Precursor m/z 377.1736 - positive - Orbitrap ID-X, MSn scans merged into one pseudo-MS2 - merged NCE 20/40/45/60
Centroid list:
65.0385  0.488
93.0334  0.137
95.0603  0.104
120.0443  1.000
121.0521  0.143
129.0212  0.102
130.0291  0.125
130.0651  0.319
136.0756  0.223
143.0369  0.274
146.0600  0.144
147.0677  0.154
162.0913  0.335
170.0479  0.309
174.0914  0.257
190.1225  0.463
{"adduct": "[M+H]+", "formula": "C19H25ClN4O2", "smiles": "COc1ccccc1N1CCC(NC(=O)Cn2nc(C)c(Cl)c2C)CC1"}
